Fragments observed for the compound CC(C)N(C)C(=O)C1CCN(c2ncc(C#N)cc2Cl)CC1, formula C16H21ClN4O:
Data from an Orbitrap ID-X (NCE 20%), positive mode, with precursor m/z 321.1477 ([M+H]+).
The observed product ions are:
abundant (above 30% of base peak): 248.0585 [C12H11ClN3O+]	321.1473 [C16H22ClN4O+] | less abundant (5-30%): 74.0963 [C4H12N+]	220.0637 [C11H11ClN3+]	166.0168 [C7H5ClN3+] | low abundance (below 5%): 168.1383 [C10H18NO+]
